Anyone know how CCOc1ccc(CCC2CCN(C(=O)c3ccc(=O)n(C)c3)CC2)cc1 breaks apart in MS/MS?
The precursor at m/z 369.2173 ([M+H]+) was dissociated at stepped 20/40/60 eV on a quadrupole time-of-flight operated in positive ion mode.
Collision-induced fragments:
high: 369.218 / 136.040 | mid: 138.055 / 107.049 / 95.013 / 108.045 / 165.103 | low: 135.081 / 232.170 / 110.060 / 109.052 / 84.044
CCS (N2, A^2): 190.3
